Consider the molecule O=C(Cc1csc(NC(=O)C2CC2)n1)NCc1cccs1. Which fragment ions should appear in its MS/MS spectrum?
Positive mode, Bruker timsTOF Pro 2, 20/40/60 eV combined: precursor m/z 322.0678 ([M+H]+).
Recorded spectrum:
97.011 (999), 170.039 (35), 181.043 (24), 209.024 (61), 238.065 (29), 254.042 (52), 277.047 (29), 322.068 (94)
